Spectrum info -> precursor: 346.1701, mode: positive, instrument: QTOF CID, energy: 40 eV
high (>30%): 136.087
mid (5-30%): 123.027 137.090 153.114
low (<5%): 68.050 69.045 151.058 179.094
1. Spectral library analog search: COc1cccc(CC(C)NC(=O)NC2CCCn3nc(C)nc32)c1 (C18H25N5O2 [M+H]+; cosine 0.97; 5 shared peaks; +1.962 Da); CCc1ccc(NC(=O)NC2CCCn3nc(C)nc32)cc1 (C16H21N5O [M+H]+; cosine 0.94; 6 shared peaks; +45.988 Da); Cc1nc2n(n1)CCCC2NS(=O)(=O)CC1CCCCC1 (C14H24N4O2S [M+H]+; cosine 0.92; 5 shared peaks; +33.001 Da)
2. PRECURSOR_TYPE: [M+H]+
3. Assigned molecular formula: C17H23N5OS
4. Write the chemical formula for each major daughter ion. 153.114 C7H13N4+; 136.087 C7H10N3+; 123.027 C7H7S+
5. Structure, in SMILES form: Cc1ccc(SCCNC(=O)NC2CCCn3nc(C)nc32)cc1
